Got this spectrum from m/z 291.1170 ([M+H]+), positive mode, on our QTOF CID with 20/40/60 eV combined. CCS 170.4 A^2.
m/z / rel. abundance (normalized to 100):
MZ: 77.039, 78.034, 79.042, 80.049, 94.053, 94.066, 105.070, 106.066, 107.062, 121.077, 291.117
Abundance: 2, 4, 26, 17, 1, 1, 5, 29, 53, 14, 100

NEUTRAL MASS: 290.1089
PRECURSOR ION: C15H19N2O2S+
FRAGMENTS: 107.062 C6H7N2+, 106.066 C7H8N+, 79.042 C5H5N+
DIAGNOSTIC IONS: 77.039 = phenyl
FORMULA: C15H18N2O2S
RDBE: 8
GROUPS: sulfonamide, benzene ring, pyridine
NAME: 2,5-dimethyl-N-[1-(pyridin-3-yl)ethyl]benzene-1-sulfonamide
SMILES: Cc1ccc(C)c(S(=O)(=O)NC(C)c2cccnc2)c1
